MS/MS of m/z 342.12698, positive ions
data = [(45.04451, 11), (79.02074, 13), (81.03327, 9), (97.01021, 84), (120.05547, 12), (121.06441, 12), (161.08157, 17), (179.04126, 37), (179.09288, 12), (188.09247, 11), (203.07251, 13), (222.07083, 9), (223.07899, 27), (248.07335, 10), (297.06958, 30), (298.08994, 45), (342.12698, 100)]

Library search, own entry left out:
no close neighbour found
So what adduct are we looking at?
[M+H]+
Exact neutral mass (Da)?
341.1200
Deduce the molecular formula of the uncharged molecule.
C16H13F2N7
Main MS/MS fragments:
298.08994 C15H10F2N5+, 297.06958 C14H7F2N6+, 188.09247 C9H10N5+, 120.05547 C6H6N3+
Elucidated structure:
CCc1nn(-c2cc(Nc3c(F)cccc3F)ncn2)c(N)c1C#N
Which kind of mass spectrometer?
Orbitrap ID-X
CE:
NCE 45
